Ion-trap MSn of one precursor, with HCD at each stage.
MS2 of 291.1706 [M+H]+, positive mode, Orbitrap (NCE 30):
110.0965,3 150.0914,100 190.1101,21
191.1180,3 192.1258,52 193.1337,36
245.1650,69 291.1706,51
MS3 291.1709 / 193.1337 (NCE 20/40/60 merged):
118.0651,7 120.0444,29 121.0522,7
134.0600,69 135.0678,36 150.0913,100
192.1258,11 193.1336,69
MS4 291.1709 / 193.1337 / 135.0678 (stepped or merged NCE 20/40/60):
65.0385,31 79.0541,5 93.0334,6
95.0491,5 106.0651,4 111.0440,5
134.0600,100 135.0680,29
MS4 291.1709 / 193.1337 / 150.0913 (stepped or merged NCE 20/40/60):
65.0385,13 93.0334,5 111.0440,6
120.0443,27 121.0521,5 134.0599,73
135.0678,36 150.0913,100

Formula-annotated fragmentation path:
C16H23N2O3+, minus C5H6O2 gives C11H17N2O+, minus C3H8N gives C8H9NO+
C16H23N2O3+, minus C5H6O2 gives C11H17N2O+, minus C2H5N gives C9H12NO+
Question: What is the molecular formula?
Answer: C16H22N2O3
Question: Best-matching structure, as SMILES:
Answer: COc1ccccc1N1CCN(C(C(=O)O)C2CC2)CC1
